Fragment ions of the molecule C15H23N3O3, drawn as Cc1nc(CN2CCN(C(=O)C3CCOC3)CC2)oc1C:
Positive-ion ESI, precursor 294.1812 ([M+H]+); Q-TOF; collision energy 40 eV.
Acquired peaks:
69.034	5
71.049	3
87.092	9
98.084	3
99.044	4
99.092	29
110.060	100
127.087	30
142.087	6
168.102	4
185.128	4
197.129	19
